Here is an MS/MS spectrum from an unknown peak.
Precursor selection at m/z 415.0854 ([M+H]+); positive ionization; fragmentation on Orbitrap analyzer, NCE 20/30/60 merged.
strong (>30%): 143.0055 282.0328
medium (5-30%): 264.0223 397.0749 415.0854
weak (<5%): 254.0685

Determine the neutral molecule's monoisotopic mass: 414.0783. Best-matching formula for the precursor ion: C21H17ClFN2O4+. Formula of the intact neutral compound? C21H16ClFN2O4. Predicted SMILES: c1cc(C(=O)Nc2ccc3c(c2)OCCO3)c(=O)n(Cc2c(F)cccc2Cl)c1.
